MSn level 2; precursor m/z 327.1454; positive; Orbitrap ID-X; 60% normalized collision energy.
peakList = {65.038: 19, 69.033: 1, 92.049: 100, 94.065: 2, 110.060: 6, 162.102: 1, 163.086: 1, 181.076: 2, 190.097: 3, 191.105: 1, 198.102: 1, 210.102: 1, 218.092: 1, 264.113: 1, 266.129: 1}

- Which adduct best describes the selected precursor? [M+H]+
- Uncharged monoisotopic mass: 326.1379
- What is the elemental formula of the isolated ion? C17H19N4O3+
- For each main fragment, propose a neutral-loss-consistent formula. 110.060 C6H8NO+; 92.049 C6H6N+
- Interpret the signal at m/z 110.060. C6H8NO+
- Product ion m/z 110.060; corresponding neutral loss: C11H11N3O2
- Empirical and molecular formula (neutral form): C17H18N4O3
- Sum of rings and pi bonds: 11
- Substructures: lactam, carbamate, pyridine
- Structure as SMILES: O=C(NCc1ccnc(N2CCCC2=O)c1)OCc1cccnc1
